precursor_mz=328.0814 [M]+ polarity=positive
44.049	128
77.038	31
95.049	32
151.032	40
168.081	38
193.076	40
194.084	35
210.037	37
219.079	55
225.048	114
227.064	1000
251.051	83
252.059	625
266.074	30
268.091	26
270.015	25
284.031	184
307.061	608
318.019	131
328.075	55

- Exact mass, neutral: 328.0816
- Which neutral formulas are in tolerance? C16H16N4S2 (+0.9 ppm), C8H17F5N4S2 (+1.4 ppm), C15H18ClFN2OS (+2.2 ppm), C14H18FN2O2PS (+2.7 ppm), C13H9FN8O2 (-4.0 ppm); 39 CHNOPSFCl formulas within 5 ppm
- MolecularFormula: C16H16N4S2
- Identify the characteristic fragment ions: 77.038 = phenyl
- Substructures: tertiary amine, aniline nitrogen, benzene ring, thiophene, pyrimidine
- Top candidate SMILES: CN1CCc2c(sc3nc(=S)[nH]c(Nc4ccccc4)c23)C1
- Name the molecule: 4-anilino-7-methyl-5,6,7,8-tetrahydropyrido[4',3':4,5]thieno[2,3-d]pyrimidine-2(1H)-thione
- MS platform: Orbitrap ID-X, MSn scans merged into one pseudo-MS2
- Energy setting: merged NCE 15/20/40/60
